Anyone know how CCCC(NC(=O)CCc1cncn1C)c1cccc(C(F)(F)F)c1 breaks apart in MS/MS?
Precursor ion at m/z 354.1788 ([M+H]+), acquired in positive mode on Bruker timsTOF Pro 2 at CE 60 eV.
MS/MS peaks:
LARGE, > 30 % at m/z 95.061, 109.077, 159.042.
MEDIUM, 5–30 % at m/z 109.045, 213.083.
CCS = 177.5
